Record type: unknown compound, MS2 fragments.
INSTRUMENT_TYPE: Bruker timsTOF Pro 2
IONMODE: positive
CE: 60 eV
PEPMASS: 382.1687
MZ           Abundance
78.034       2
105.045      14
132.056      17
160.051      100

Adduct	[M+H]+
Formula	C20H20FN5O2
Smiles	Cc1ccn2ncc(C(=O)N3CCN(C(=O)c4ccc(C)c(F)c4)CC3)c2n1
Name	1-(3-fluoro-4-methylbenzoyl)-4-{5-methylpyrazolo[1,5-a]pyrimidine-3-carbonyl}piperazine
